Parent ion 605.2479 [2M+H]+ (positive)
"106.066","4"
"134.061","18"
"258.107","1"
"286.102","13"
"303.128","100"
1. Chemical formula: C15H18N4OS
2. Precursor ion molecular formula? C30H37N8O2S2+
3. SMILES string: NC(=O)c1ccc(CSc2nnc3n2CCCCC3)cc1
4. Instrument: Bruker timsTOF Pro 2
5. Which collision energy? stepped 20/40/60 eV
6. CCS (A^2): 232.2
